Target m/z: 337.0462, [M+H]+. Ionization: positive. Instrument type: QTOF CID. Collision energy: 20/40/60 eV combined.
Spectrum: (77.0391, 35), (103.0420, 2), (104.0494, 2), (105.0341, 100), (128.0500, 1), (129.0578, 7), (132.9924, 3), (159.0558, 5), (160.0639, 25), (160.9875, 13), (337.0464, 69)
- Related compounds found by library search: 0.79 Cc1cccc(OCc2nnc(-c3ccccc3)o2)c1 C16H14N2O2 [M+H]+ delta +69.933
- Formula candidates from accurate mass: C12H11F3N2O4S (-0.7 ppm), C8H17ClN2O8S (-1.5 ppm), C15H10F2N2O3S (+2.7 ppm), C10H6ClFN10O (-2.8 ppm), C13H9F5N2OS (+10.0 ppm); 125 CHNOPSFCl formulas within 10 ppm
- Formula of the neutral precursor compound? C15H10F2N2O3S
- Give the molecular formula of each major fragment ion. 160.9875 C6H3F2OS+, 159.0558 C9H7N2O+, 77.0391 C6H5+
- Any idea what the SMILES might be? O=S(=O)(Cc1noc(-c2ccccc2)n1)c1ccc(F)c(F)c1
